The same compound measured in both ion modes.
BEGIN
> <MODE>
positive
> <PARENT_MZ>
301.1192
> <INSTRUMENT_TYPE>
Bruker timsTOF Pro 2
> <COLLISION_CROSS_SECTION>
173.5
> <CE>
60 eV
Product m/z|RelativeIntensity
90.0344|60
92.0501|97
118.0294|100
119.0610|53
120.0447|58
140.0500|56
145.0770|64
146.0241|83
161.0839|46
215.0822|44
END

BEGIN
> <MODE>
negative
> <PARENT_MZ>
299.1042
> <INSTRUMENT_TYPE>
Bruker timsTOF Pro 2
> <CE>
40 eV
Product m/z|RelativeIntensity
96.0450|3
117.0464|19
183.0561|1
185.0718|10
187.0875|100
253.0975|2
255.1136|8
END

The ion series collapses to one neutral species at 300.1119 from 301.1192 as [M+H]+, 300.1115 from 299.1042 as [M-H]-.
Identify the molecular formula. C16H16N2O4
Determine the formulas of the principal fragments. from the [M+H]+ precursor, 146.0241 C8H4NO2+, 145.0770 C9H9N2+, 118.0294 C7H4NO+, 92.0501 C6H6N+, 90.0344 C6H4N+
What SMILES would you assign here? Cc1nc(-c2cccc(NC(=O)C3(C(=O)O)CC3)c2)oc1C
